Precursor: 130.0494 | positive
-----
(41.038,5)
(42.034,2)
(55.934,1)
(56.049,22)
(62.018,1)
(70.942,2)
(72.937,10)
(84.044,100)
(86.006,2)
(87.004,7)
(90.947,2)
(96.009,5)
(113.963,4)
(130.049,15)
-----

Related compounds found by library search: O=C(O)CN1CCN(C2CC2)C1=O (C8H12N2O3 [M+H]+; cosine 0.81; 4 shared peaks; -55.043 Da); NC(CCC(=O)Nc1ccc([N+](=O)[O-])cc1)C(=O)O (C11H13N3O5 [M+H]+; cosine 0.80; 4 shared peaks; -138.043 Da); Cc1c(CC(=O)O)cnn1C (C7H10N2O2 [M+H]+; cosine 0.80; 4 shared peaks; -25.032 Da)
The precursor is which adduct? [M+H]+
Formulas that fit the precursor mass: C5H7NO3 (-3.6 ppm)
Predicted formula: C5H7NO3
Fragmentation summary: 84.044 C4H6NO+; 56.049 C3H6N+; 41.038 C3H5+
Neutral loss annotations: CH2O2 (formic acid (or H2O + CO)) to 84.044
What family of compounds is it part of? Amino acids, peptides, and analogues
Candidate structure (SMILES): C1CC(C(=O)O)NC1=O
Identify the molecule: L-Pyroglutamic acid
Occurrence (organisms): Caenorhabditis elegans, Panax ginseng and others
Instrument: Orbitrap ID-X, MSn scans merged into one pseudo-MS2
CE: NCE 20/30/40/60 merged
